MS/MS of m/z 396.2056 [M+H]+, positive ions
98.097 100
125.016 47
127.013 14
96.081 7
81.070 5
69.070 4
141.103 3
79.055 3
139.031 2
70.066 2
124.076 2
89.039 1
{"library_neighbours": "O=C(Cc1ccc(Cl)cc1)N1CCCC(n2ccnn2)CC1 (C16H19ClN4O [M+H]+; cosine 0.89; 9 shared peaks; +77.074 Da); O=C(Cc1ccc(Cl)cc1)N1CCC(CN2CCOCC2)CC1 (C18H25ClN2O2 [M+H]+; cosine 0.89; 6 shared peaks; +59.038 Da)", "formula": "C20H30ClN3O3", "fragments": "125.016 C7H6Cl+; 98.097 C6H12N+; 96.081 C6H10N+", "rdbe": "7", "smiles": "CC(C)C(NC(=O)N1CCCC(N(C)CC(=O)O)CC1)c1ccccc1Cl", "instrument": "Bruker timsTOF Pro 2", "collision_energy": "60 eV", "ccs": "191.8"}
